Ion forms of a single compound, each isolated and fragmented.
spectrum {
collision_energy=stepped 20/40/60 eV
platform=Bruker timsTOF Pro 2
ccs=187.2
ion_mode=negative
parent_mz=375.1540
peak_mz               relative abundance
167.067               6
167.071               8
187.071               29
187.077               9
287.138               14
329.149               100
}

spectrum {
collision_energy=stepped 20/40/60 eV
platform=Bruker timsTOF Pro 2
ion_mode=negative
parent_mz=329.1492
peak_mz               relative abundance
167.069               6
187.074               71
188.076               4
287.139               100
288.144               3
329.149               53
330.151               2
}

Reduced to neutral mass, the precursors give 330.1558 from 375.1540 as [M+HCOO]-, 330.1565 from 329.1492 as [M-H]-.
1. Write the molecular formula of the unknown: C16H21F3N2O2
2. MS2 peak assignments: from the [M+HCOO]- precursor, 329.149 C16H20F3N2O2-, 287.138 C14H18F3N2O-, 167.067 C10H9F2-
3. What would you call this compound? N-{2-methyl-2-[3-(trifluoromethyl)phenyl]propyl}-2-(N-methylacetamido)acetamide
4. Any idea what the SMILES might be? CC(=O)N(C)CC(=O)NCC(C)(C)c1cccc(C(F)(F)F)c1
